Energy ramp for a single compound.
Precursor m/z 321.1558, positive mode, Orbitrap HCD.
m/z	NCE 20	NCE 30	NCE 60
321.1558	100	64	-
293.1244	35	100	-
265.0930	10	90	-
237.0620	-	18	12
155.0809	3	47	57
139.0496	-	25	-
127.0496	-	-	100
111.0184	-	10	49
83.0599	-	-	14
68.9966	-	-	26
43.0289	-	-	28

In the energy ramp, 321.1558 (C15H21N4O4+) starts as the base peak and 127.0496 (C5H7N2O2+) ends as it.
{"adduct": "[M+H]+", "formula": "C15H20N4O4", "smiles": "CCOc1cc(OCC)nc(-n2ncc(C(=O)OCC)c2C)n1"}
